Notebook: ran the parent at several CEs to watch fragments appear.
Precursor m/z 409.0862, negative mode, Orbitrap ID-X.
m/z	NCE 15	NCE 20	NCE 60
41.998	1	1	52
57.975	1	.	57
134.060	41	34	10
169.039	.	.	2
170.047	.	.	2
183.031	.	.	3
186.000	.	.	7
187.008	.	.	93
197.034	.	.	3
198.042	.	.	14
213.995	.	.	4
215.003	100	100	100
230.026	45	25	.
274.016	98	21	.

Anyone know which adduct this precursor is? [M-H]-
Q: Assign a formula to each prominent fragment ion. 41.998 CNO-
Molecular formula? C21H18N2O5S
Connectivity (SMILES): COc1ccc(-c2ccc(C(=O)O)o2)c(NC(=S)NC(=O)c2ccccc2C)c1
